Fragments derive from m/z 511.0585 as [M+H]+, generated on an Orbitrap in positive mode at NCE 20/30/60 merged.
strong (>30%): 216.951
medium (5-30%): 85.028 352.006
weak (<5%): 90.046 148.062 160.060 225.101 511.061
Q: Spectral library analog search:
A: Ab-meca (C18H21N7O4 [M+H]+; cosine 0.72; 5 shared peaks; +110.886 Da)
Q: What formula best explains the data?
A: C18H19IN6O4
Q: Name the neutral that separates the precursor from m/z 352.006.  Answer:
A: C6H9NO4
Q: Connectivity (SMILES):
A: c1nc(NCc2cccc(I)c2)c2ncn(C3OC(C(=O)NC)C(O)C3O)c2n1
Q: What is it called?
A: Ib-meca
